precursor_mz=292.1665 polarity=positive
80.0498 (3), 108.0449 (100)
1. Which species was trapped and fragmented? [M+H]+
2. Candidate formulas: C8H21N9OS (+0.8 ppm), C15H21N3O3 (+3.2 ppm), C13H18FN7 (-5.3 ppm), C9H22N7O2P (+6.7 ppm); 15 CHNOPSFCl formulas within 10 ppm
3. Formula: C15H21N3O3
4. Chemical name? (3aS,6aS)-N,N-dimethyl-4-(1-methyl-1H-pyrrole-2-carbonyl)-hexahydro-2H-furo[3,2-b]pyrrole-5-carboxamide
5. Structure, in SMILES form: CN(C)C(=O)C1CC2OCCC2N1C(=O)c1cccn1C
6. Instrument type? Bruker timsTOF Pro 2
7. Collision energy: 40 eV
8. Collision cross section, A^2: 162.8
